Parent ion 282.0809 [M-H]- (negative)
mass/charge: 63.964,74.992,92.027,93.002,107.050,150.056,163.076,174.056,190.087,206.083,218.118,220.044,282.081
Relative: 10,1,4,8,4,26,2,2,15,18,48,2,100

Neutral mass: 283.0878
Write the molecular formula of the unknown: C13H17NO4S
Compound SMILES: COc1cccc(C(=O)NC2CCS(=O)(=O)C2C)c1
Instrument: Bruker timsTOF Pro 2
Collision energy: stepped 20/40/60 eV
Collision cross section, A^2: 166.4
